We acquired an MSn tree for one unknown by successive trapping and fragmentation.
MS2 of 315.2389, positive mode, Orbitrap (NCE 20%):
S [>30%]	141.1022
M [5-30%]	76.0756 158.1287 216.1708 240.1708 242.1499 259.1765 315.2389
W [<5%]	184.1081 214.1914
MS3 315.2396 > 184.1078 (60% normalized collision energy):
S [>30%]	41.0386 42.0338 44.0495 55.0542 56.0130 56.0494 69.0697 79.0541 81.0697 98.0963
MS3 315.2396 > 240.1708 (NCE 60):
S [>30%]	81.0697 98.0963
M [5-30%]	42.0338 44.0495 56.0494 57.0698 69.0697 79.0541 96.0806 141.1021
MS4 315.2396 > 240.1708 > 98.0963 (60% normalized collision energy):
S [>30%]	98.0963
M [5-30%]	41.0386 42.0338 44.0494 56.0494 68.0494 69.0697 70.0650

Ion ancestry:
C15H31N4O3+ -(C7H17NO)-> C8H14N3O2+
C15H31N4O3+ -(C3H9NO)-> C12H22N3O2+ -(C6H10N2O2)-> C6H12N+
Adduct: [M+H]+
Formula: C15H30N4O3
Smiles: COCCNC(=O)NCC1CCN(C(=O)NC(C)(C)C)CC1
